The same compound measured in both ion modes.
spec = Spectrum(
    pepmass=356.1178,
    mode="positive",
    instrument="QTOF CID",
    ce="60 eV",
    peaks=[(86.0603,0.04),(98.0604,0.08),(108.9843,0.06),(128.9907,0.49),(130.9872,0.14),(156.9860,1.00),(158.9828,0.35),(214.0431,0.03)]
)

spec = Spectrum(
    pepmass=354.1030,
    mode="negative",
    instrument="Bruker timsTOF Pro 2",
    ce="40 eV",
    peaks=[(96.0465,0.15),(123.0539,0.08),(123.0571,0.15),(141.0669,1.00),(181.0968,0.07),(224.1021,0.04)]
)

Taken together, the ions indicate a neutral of 355.1105 from 356.1178 as [M+H]+, 355.1103 from 354.1030 as [M-H]-.
Q: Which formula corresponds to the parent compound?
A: C16H19ClFN3O3
Q: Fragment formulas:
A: from the [M-H]- precursor, 224.1021 C10H14N3O3-, 181.0968 C9H13N2O2-, 141.0669 C6H9N2O2-
Q: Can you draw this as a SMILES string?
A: CC(CNC(=O)C1CCCC(=O)N1)NC(=O)c1ccc(F)cc1Cl
